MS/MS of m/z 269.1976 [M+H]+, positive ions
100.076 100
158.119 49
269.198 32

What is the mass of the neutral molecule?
268.1899
Deduce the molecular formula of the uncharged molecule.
C13H24N4O2
Interpreted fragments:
158.119 C8H16NO2+, 100.076 C5H10NO+
Indicative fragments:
100.076 = methylene-morpholinium
Q: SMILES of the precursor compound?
CCn1c(C)nnc1CN1CCOCC1CCOC
Name:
4-[(4-ethyl-5-methyl-4H-1,2,4-triazol-3-yl)methyl]-3-(2-methoxyethyl)morpholine
Which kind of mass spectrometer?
Bruker timsTOF Pro 2
CE:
20 eV
Collision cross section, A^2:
161.1
